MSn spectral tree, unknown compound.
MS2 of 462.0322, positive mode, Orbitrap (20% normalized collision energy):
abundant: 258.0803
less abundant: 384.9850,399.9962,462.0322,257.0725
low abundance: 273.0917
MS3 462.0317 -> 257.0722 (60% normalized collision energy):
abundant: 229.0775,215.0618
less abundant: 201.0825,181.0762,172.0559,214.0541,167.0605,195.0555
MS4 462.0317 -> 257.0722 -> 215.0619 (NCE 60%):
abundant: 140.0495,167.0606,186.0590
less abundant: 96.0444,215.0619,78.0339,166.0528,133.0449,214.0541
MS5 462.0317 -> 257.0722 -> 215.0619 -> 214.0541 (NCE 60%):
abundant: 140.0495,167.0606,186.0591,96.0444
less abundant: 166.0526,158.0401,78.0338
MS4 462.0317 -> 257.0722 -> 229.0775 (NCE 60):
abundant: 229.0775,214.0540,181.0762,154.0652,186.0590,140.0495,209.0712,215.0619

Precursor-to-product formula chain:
C16H18FIN3O4+ -(C2H8INO2)-> C14H10FN2O2+ -(C2H2O)-> C12H8FN2O+ -(H)-> C12H7FN2O+
C16H18FIN3O4+ -(C2H8INO2)-> C14H10FN2O2+ -(CO)-> C13H10FN2O+
ADDUCT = [M+H]+
FORMULA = C16H17FIN3O4
CLASS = Organoheterocyclic compounds > Pyridines and derivatives > Pyridinecarboxylic acids and derivatives
SMILES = Cc1cc(C(=O)NOCCO)c(Nc2ccc(I)cc2F)n(C)c1=O
